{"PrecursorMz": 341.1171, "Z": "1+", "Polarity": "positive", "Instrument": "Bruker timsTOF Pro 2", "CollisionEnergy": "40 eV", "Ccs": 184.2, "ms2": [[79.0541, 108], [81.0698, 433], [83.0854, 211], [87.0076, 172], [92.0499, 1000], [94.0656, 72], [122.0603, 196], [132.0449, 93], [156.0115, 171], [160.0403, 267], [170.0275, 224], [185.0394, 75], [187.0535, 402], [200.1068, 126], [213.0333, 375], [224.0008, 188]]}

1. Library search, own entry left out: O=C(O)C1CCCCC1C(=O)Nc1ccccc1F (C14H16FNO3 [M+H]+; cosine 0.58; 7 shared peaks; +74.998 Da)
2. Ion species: [M+H]+
3. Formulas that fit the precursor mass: C15H20N2O5S (+1.6 ppm), C13H14F6N4 (-7.2 ppm), C12H24N2O5S2 (-8.4 ppm), C8H20F4N6S2 (-8.5 ppm); 83 CHNOPSFCl formulas within 10 ppm
4. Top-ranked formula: C15H20N2O5S
5. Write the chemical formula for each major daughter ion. 187.0535 C7H11N2O2S+, 92.0499 C6H6N+, 81.0698 C6H9+
6. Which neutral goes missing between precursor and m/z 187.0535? C8H10O3
7. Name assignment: 2-cyclopentyl-2-{[3-(methylsulfamoyl)phenyl]carbamoyl}acetic acid
8. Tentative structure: CNS(=O)(=O)c1cccc(NC(=O)C(C(=O)O)C2CCCC2)c1
